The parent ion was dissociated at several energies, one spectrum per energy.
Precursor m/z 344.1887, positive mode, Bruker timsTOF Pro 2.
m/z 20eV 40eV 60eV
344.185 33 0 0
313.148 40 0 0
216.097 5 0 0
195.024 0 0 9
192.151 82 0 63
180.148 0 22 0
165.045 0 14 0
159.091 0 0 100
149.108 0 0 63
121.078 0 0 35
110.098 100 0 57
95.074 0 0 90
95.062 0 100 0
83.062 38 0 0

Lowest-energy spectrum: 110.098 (C7H12N+) on top. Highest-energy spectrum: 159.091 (C10H11N2+) on top.
{"adduct": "[M+H]+", "formula": "C18H22FN5O", "smiles": "CN1CCCC(CNc2nc3cc(F)ccc3o2)C1c1cncn1C"}
